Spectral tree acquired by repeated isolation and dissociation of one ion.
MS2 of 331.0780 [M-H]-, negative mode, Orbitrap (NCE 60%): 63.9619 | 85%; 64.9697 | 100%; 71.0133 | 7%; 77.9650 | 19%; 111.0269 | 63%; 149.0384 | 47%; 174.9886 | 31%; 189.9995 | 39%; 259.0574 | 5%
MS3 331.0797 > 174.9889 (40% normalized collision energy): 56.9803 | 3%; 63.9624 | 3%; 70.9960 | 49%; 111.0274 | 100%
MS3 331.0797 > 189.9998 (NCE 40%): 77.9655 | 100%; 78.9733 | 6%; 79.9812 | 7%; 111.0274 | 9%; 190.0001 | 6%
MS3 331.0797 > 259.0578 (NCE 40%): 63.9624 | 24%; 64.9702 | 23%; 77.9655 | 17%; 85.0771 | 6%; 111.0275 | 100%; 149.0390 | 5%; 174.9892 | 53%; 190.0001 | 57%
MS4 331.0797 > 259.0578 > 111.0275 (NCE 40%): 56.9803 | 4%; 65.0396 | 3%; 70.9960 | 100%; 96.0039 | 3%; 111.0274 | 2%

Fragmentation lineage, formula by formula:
C13H19N2O4S2- -(C7H12N2O2)-> C6H7O2S2-
C13H19N2O4S2- -(C7H11NO2)-> C6H8NO2S2-
C13H19N2O4S2- -(C3H4O2)-> C10H15N2O2S2- -(C4H8N2O2S)-> C6H7S-
Q: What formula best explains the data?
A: C13H20N2O4S2
Q: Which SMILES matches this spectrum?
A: C1CN(CCC(=O)O)CCN1S(=O)(=O)c1sc(C)cc1C
